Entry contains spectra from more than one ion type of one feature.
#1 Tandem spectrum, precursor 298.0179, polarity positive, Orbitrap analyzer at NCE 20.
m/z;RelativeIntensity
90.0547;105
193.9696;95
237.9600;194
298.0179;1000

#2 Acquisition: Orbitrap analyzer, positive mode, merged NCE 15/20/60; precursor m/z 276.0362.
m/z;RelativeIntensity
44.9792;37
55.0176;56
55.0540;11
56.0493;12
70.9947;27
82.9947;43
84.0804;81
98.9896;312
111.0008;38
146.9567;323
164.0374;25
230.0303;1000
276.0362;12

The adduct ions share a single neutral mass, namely 275.0287 from 298.0179 as [M+Na]+, 275.0289 from 276.0362 as [M+H]+.
Molecular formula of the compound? C10H13NO4S2
Can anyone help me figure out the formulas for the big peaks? from the [M+Na]+ precursor, 237.9600 C7H5NNaO3S2+, 193.9696 C6H5NNaOS2+
Output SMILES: O=C(O)C1CCCCN1S(=O)(=O)c1cccs1
What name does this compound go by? 1-(thiophene-2-sulfonyl)piperidine-2-carboxylic acid
